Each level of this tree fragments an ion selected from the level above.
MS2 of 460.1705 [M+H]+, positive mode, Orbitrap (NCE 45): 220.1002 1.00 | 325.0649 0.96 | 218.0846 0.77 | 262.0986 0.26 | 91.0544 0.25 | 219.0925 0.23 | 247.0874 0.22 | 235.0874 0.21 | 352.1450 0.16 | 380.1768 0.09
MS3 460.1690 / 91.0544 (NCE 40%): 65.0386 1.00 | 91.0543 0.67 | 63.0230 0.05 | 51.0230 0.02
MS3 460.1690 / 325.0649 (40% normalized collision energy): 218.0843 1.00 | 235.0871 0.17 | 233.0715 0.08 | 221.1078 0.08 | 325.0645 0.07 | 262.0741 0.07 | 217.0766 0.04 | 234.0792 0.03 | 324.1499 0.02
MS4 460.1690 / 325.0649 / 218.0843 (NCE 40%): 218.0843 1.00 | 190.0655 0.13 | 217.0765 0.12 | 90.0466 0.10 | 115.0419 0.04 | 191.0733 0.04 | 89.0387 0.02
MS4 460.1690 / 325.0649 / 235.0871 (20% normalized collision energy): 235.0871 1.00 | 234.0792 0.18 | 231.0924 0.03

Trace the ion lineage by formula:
C26H26N3O3S+, minus C19H19N3O3S gives C7H7+
{"formula": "C26H25N3O3S", "class": "Phenylquinolines", "smiles": "C(=O)(NC(CC)c1ccccc1)c1c(NS(C)(=O)=O)c(-c2ccccc2)nc2ccccc12", "name": "Pavinetant"}
